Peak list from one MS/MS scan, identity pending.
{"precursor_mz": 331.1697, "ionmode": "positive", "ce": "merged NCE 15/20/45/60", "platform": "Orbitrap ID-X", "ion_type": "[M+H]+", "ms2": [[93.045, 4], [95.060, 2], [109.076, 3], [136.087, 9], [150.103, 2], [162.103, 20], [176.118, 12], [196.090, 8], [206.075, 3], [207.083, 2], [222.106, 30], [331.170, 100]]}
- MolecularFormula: C16H22N6S
- Identify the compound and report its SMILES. CCc1cc(N2CCN(c3ccnc(C)n3)CC2)nc(SC)n1
